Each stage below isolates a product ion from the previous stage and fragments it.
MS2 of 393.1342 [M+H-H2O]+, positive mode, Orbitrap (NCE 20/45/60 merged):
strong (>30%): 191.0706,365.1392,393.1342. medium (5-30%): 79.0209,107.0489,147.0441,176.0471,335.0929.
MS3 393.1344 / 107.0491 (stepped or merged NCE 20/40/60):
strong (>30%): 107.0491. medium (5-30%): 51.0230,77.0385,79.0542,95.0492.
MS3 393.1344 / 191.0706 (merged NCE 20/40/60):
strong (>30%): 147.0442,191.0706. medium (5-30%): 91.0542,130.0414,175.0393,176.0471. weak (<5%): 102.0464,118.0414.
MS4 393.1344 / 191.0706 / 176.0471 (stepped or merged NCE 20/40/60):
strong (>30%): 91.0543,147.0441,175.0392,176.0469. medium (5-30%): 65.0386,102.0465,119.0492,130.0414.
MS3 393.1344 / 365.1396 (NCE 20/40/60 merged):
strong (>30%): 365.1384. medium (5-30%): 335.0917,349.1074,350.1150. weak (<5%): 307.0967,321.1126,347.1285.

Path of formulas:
C23H21O6+, minus C16H14O5 gives C7H7O+
C23H21O6+, minus C12H10O3 gives C11H11O3+, minus CH3 gives C10H8O3+
C23H21O6+, minus CO gives C22H21O5+
- What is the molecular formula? C23H22O7
- So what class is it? Rotenoids
- Which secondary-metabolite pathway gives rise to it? Shikimates and Phenylpropanoids > Isoflavonoids > Rotenoids
- Name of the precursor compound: Sarcolobine
- Give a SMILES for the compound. COc1cc2c(cc1OC)C1(O)C(=O)c3ccc4c(c3OC1CO2)C1C(O4)C1(C)C
